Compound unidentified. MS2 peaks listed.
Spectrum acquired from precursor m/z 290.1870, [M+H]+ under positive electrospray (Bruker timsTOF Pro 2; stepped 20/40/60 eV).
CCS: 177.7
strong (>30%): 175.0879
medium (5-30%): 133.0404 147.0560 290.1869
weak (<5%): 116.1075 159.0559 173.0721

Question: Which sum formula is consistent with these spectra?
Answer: C16H23N3O2
Question: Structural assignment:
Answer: CCOC1CCN(C(=O)Nc2cnc3c(c2)CCCC3)C1
